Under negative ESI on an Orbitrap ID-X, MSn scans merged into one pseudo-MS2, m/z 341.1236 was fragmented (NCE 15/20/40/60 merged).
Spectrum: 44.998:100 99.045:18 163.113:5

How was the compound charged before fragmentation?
[M+HCOO]-
What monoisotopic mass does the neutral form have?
296.1260
Product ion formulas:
163.113 C11H15O-, 99.045 C5H7O2-, 44.998 CHO2-
Based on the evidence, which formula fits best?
C15H20O6
RDBE:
6
Chemical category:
Pyranones and derivatives
Structure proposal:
CC=C(C)C(=O)OC1C=CC(=O)OC1C=CC(O)C(C)O
What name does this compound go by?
Phomopsolide B
